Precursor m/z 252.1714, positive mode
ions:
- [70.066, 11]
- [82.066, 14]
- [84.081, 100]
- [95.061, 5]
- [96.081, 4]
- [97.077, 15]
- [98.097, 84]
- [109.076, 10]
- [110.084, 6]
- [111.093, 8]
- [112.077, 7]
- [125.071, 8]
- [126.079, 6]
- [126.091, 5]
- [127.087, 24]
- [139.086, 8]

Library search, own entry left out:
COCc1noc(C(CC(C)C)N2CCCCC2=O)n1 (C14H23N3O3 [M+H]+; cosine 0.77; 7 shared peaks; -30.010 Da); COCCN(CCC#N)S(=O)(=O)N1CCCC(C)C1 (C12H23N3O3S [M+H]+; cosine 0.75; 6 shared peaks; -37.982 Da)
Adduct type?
[M+H]+
Elemental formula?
C13H21N3O2
Diagnostic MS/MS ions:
84.081 = tetrahydropyridinium (piperidine type)
Deduced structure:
Cc1nn(C)c(C)c1OCC(=O)N1CCCCC1
MS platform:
Bruker timsTOF Pro 2
Energy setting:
60 eV
CCS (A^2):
160.4
